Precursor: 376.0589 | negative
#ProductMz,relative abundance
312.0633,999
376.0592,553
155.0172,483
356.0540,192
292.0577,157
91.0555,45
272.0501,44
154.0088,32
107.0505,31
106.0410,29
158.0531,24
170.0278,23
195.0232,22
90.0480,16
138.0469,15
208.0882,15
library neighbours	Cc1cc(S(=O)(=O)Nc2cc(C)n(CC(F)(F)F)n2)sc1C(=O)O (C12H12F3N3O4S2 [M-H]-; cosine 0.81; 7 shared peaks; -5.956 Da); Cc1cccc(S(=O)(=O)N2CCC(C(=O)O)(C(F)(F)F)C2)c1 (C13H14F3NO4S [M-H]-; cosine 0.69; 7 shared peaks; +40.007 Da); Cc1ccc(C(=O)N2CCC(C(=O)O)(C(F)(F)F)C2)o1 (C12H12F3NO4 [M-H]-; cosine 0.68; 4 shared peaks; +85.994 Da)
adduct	[M-H]-
neutral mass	377.0657
candidate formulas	C14H14F3N3O4S (+1.2 ppm), C11H16ClN7O4S (-3.0 ppm), C11H15N5O8S (+5.4 ppm), C11H14Cl2FN9O (-5.5 ppm), C12H17ClF4N3O2P (-5.6 ppm); 155 CHNOPSFCl formulas within 10 ppm
formula	C14H14F3N3O4S
neutral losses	FH (hydrogen fluoride) to 356.0540
smiles	FC(F)(F)Cn1nc(NS(=O)(=O)c2ccc(C(=O)O)c(C)c2)cc1C
instrument	Bruker timsTOF Pro 2
collision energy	20/40/60 eV combined
ccs	171.4
